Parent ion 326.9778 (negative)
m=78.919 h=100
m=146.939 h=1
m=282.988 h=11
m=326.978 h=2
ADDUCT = [M-H]-
FORMULA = C15H9BrN2O2
NEUTRAL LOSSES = CO2 (carbon dioxide) to 282.988
DIAGNOSTIC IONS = 78.919 = bromide
SMILES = O=C(O)c1cc(-c2ccccn2)nc2ccc(Br)cc12
INSTRUMENT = Orbitrap ID-X
COLLISION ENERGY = 30% (normalized)
